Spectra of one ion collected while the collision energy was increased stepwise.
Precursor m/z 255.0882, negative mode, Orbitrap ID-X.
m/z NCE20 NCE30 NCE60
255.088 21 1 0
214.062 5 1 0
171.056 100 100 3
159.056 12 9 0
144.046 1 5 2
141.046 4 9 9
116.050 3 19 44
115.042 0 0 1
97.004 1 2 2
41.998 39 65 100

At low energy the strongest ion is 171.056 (C10H7N2O-), but at high energy 41.998 (CNO-) outgrows it.
1. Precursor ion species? [M-H]-
2. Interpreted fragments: 171.056 C10H7N2O-, 159.056 C9H7N2O-, 116.050 C8H6N-, 41.998 CNO-
3. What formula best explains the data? C13H12N4O2
4. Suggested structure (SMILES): Cc1noc(CNC(=O)c2cc3ccccc3[nH]2)n1
